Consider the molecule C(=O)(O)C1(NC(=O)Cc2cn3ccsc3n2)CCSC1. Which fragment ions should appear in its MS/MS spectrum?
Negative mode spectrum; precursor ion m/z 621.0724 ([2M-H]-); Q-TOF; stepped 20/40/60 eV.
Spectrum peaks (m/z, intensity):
intense | 220.055 [C10H10N3OS-]	310.033 [C12H12N3O3S2-]
moderate | 137.016	146.028 [C5H8NO2S-]
Collision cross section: 226.8
